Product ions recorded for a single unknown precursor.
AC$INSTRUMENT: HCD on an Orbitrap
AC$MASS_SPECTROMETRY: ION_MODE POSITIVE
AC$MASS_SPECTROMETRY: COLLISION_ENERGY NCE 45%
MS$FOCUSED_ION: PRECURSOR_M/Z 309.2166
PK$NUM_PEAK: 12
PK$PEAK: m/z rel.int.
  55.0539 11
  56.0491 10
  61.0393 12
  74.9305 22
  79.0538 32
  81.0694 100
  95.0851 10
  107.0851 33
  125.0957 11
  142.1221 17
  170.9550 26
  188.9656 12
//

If [M+H]+ is correct, the neutral compound is 309.2166 - 1.0073 = 308.2093 Da.
The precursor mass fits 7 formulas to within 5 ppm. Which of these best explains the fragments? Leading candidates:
C11H29N6O2P +1.2 ppm, 57%
C17H28N2O3 -2.2 ppm, 80%
C10H25FN8O2 +2.8 ppm, 57%
Preferred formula C17H28N2O3 -- -2.2 ppm, RDBE 5, strongest fragment support.
Fragment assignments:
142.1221 C8H16NO+, loss of C9H13NO2
125.0957 C8H13O+, loss of C9H16N2O2
107.0851 C8H11+, loss of C9H18N2O3
81.0694 C6H9+, loss of C11H20N2O3
79.0538 C6H7+, loss of C11H22N2O3
61.0393 CH5N2O+, loss of C16H24O2
55.0539 C4H7+, loss of C13H22N2O3
Name: 1,3-bis({7-oxaspiro[3.5]nonan-2-yl})urea; Formula: C17H28N2O3; SMILES: C1C(NC(=O)NC2CC3(CCOCC3)C2)CC12CCOCC2
